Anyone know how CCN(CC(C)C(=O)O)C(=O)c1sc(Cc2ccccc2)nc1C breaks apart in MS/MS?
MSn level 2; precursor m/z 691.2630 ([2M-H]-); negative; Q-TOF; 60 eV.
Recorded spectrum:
70.996 15
71.000 2
188.054 100
259.089 12
Ion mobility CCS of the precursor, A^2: 257.3
